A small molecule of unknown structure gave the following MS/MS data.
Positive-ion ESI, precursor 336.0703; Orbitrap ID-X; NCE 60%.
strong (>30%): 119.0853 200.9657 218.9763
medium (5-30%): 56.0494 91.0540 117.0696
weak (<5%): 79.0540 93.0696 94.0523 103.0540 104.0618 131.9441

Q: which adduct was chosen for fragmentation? [M+H]+
Exact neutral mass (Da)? 335.0633
Best-matching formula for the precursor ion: C15H19BrN3O+
List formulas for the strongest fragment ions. 200.9657 C6H6BrN2O+, 119.0853 C9H11+, 117.0696 C9H9+, 91.0540 C7H7+, 56.0494 C3H6N+
What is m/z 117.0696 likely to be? C9H9+
What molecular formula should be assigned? C15H18BrN3O
Key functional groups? amide, benzene ring, pyrazole, aryl bromide
Canonical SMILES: Cc1ccc(C(C)NC(=O)c2nn(C)c(C)c2Br)cc1
Proposed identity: 4-bromo-1,5-dimethyl-N-[1-(4-methylphenyl)ethyl]-1H-pyrazole-3-carboxamide
